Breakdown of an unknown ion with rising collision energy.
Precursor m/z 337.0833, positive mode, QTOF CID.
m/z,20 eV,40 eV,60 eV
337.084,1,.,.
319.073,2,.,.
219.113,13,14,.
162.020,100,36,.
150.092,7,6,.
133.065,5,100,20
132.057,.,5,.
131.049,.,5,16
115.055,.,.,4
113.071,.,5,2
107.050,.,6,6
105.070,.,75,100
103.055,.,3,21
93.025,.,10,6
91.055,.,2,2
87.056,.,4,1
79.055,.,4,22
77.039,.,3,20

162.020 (C3H7F3NOS+) dominates at low energy and 105.070 (C8H9+) at high energy.
{"adduct": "[M+H]+", "fragments": "219.113 C12H15N2O2+; 162.020 C3H7F3NOS+; 133.065 C9H9O+; 131.049 C9H7O+; 105.070 C8H9+; 103.055 C8H7+", "formula": "C13H15F3N2O3S", "smiles": "O=C(NCCS(=O)C(F)(F)F)NC1COc2ccccc2C1", "name": "1-(3,4-dihydro-2H-1-benzopyran-3-yl)-3-(2-trifluoromethanesulfinylethyl)urea"}
